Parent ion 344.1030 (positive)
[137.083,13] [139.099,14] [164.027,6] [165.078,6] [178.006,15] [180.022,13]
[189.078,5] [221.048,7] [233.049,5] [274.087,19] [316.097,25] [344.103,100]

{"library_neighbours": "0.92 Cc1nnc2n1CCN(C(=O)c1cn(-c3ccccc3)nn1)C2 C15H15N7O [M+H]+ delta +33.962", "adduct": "[M+H]+", "formula": "C15H14ClN7O", "fragments": "165.078 C7H9N4O+, 139.099 C6H11N4+, 137.083 C6H9N4+", "smiles": "Cc1nnc2n1CCN(C(=O)c1cn(-c3ccccc3Cl)nn1)C2", "instrument": "Bruker timsTOF Pro 2", "collision_energy": "20 eV", "ccs": "185.4"}
